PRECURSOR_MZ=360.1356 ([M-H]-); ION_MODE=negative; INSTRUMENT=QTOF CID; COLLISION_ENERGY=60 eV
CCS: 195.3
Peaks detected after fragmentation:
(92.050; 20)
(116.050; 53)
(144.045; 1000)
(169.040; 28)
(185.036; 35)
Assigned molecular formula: C21H19N3O3. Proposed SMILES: CC(=O)N1CCC(NC(=O)c2c[nH]c(=O)c3ccccc23)c2ccccc21.
